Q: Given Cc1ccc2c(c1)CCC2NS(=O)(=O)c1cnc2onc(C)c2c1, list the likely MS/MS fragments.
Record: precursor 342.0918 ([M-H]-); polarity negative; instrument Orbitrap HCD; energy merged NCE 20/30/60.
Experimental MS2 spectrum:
    m/z (Th)       I(rel)   Annotation
--------------------------------------
      41.998           10
      63.962           17         O2S-
     118.017           38     C6H2N2O-
     144.081           35     C10H10N-
     181.979           22   C6H2N2O3S-
     197.002            9   C7H5N2O3S-
     212.013           13   C7H6N3O3S-
     342.091          100 C17H16N3O3S-
